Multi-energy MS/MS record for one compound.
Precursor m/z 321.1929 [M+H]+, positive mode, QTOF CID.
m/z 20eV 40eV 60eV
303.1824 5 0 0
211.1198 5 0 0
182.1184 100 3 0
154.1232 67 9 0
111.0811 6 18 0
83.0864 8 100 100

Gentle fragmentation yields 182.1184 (C10H16NO2+) as the main ion, while stronger fragmentation makes 83.0864 (C6H11+) the main ion.
- Which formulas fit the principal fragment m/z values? 182.1184 C10H16NO2+; 154.1232 C9H16NO+; 111.0811 C7H11O+; 83.0864 C6H11+
- what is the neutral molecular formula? C16H24N4O3
- Write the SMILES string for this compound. CC(NC(=O)C1CCCCC1)C(=O)NCc1nc(C2CC2)no1
